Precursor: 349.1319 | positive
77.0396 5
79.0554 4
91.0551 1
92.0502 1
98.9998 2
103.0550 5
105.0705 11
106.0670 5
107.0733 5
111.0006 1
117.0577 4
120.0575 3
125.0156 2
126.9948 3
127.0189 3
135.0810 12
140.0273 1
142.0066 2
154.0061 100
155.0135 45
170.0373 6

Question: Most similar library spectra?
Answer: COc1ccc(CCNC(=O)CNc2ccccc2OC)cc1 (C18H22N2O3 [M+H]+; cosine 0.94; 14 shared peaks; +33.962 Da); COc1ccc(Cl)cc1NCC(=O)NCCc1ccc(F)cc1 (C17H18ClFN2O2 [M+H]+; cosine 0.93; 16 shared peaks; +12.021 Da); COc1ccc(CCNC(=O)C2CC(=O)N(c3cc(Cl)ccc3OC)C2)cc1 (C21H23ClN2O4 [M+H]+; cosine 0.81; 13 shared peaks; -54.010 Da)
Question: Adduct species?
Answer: [M+H]+
Question: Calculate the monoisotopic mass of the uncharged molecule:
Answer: 348.1241
Question: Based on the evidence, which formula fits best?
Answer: C18H21ClN2O3
Question: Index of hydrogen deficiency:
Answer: 9
Question: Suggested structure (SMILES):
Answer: O(C)c1ccc(Cl)cc1NCC(=O)NCCc1ccc(OC)cc1
Question: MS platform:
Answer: Bruker timsTOF Pro 2
Question: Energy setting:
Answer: 60 eV
Question: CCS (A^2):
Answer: 177.6
